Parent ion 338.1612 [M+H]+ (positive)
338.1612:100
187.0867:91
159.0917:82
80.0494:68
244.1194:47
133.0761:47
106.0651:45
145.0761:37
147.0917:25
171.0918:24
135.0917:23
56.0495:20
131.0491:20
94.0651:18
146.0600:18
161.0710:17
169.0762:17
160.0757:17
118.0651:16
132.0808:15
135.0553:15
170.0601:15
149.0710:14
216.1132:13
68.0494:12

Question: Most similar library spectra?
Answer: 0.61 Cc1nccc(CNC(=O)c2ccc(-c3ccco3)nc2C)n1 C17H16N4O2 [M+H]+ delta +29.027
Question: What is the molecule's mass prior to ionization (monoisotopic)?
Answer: 337.1539
Question: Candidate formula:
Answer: C18H19N5O2
Question: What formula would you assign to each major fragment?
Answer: 244.1194 C12H14N5O+; 187.0867 C11H11N2O+; 145.0761 C9H9N2+; 133.0761 C8H9N2+; 80.0494 C5H6N+
Question: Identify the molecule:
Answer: 1-(3-(4-(phenoxymethyl)-1H-1,2,3-triazol-1-yl)azetidin-1-yl)-2-(1H-pyrrol-1-yl)ethanone
Question: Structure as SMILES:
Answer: O=C(Cn1cccc1)N1CC(n2cc(COc3ccccc3)nn2)C1
Question: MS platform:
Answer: Orbitrap ID-X
Question: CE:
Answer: NCE 15
